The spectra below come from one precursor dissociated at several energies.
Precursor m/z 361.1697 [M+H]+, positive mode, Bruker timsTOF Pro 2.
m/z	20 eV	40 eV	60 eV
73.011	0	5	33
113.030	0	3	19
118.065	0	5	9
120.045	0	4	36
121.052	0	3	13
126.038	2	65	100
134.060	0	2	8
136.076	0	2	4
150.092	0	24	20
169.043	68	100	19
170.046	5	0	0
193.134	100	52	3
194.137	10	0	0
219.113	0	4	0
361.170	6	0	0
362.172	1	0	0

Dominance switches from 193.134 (C11H17N2O+) to 126.038 (C6H8NS+) across the collision energy range.
fragments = 193.134 C11H17N2O+, 169.043 C7H9N2OS+, 150.092 C9H12NO+, 126.038 C6H8NS+, 120.045 C7H6NO+, 113.030 C5H7NS+
formula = C18H24N4O2S
smiles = c1cccc(OC)c1N1CCN(C(=O)NCCc2ncc(C)s2)CC1
